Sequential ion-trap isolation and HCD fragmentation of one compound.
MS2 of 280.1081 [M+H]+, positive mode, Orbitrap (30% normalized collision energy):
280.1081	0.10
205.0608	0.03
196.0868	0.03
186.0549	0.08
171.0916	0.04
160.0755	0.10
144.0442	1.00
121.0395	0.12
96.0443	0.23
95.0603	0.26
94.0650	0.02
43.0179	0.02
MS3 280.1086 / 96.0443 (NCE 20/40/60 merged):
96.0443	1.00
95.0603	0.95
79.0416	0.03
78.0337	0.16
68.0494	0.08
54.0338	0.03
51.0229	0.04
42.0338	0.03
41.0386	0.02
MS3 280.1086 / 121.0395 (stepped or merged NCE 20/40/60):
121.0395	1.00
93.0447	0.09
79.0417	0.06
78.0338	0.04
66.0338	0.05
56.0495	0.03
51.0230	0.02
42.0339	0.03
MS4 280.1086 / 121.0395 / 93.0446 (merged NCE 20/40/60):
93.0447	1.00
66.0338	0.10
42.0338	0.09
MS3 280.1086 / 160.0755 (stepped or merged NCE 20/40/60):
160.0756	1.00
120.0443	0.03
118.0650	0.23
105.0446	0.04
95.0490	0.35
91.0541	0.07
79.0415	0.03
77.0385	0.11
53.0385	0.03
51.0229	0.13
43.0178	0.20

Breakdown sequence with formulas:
C16H14N3O2+, minus C10H9NO gives C6H5N2O+, minus CO gives C5H5N2+
C16H14N3O2+, minus C6H4N2O gives C10H10NO+
Based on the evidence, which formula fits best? C16H13N3O2. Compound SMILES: Cc1onc(-c2ccccc2)c1C(=O)Nc1ccncc1.
